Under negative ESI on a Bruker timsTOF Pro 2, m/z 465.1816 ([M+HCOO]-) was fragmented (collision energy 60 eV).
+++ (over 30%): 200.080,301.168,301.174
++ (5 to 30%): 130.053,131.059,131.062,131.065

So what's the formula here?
C20H28N4O4S
Enter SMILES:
Cc1nc2cc(C(=O)NC(C)CN3CCOCC3)ccc2n1C1CCS(=O)(=O)C1
